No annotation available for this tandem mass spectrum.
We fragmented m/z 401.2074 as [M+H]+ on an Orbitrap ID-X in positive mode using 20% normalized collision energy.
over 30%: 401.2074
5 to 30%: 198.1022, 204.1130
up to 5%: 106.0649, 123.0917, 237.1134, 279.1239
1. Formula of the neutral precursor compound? C23H24N6O
2. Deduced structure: Cc1ccc(-c2nc3cnccn3c2NCCC(=O)NC(C)c2ccccn2)cc1
